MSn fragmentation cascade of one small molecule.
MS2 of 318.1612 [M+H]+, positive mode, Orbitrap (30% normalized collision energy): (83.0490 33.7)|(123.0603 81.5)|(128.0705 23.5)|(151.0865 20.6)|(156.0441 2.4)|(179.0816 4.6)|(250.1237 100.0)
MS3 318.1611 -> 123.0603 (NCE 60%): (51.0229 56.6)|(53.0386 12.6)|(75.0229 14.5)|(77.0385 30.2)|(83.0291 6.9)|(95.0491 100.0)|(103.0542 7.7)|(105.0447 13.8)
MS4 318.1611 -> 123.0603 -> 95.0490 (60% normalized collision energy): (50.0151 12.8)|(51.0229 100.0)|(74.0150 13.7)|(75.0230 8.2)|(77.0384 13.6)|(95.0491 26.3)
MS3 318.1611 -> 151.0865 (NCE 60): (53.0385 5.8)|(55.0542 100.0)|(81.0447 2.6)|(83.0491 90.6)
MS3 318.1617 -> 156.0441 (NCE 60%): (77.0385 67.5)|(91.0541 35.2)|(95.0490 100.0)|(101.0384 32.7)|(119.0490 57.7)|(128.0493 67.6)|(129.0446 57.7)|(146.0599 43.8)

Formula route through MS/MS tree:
C17H21FN3O2+ -(C9H13N3O2)-> C8H8F+
C17H21FN3O2+ -(C9H10FNO)-> C8H11N2O+
C17H21FN3O2+ -(C7H15FN2O)-> C10H6NO+
Formula:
C17H20FN3O2
Title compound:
rac-(2R,3R)-N-[(3-fluoro-4-methylphenyl)methyl]-3-[(1H-pyrazol-1-yl)methyl]oxolane-2-carboxamide
Structure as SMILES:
c1ccnn1CC1CCOC1C(=O)NCc1ccc(C)c(F)c1
